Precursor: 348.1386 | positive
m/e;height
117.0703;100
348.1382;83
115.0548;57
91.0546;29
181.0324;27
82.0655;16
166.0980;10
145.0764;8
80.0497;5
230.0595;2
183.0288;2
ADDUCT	[M+H]+
FORMULA	C17H21N3O3S
PRECURSOR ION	C17H22N3O3S+
FRAGMENTS	181.0324 C9H9O2S+, 117.0703 C9H9+, 115.0548 C9H7+, 91.0546 C7H7+, 82.0655 C5H8N+
RDBE	9
GROUPS	sulfonamide; benzene ring; piperidine
SMILES	Cc1noc(C2CCN(S(=O)(=O)c3ccc4c(c3)CCC4)CC2)n1
NAME	1-(2,3-dihydro-1H-indene-5-sulfonyl)-4-(3-methyl-1,2,4-oxadiazol-5-yl)piperidine
INSTRUMENT	Bruker timsTOF Pro 2
COLLISION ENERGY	stepped 20/40/60 eV
CCS	180.2
